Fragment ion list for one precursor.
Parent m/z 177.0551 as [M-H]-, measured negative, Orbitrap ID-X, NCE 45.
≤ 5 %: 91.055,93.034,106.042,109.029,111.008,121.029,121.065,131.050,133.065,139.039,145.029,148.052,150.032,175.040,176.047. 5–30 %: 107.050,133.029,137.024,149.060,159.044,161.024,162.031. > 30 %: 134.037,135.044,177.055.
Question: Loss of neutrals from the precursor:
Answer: H2O (water) to 159.044
Question: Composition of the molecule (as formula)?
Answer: C10H10O3
Question: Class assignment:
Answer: Phenylpropanoids and polyketides > Cinnamic acids and derivatives
Question: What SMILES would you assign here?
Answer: CC(=O)C=Cc1ccc(O)c(O)c1
Question: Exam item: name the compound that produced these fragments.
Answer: Osmundacetone
Question: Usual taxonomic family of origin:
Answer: Hymenochaetaceae
